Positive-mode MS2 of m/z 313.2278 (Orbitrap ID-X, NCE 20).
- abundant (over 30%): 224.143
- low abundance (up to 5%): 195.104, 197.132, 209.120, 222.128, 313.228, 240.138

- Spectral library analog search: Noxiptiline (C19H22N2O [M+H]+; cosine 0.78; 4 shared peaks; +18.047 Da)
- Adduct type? [M+H]+
- What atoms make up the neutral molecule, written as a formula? C20H28N2O
- What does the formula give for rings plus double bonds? 8
- Groups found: tertiary amine; benzene ring; pyridine
- Structure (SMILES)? c1cnccc1C(OCCN(C)C)c1c(CC)cccc1CC
